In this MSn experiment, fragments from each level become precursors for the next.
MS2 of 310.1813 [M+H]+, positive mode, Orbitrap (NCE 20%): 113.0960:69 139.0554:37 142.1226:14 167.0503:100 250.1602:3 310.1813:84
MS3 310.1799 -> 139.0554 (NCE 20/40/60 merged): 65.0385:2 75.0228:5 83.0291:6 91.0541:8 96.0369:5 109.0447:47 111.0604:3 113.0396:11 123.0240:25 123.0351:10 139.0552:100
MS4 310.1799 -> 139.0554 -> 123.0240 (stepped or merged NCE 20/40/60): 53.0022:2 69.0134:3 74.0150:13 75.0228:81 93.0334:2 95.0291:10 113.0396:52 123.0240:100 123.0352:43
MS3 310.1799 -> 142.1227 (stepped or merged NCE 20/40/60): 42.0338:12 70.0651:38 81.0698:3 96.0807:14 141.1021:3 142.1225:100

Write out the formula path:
C17H25FNO3+ -(C9H17NO2)-> C8H8FO+ -(CH4)-> C7H4FO+
C17H25FNO3+ -(C9H9FO2)-> C8H16NO+
Provide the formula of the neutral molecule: C17H24FNO3
Assigned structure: Fc1ccc(C(C(=O)OC)N(C)CCC2CCOCC2)cc1
